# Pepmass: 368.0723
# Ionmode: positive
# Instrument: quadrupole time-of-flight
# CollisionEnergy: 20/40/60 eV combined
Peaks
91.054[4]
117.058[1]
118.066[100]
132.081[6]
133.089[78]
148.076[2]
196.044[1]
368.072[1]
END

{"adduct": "[M+H]+", "formula": "C17H18ClNO4S", "smiles": "COc1cc(S(=O)(=O)N2c3ccccc3CC2C)c(OC)cc1Cl"}
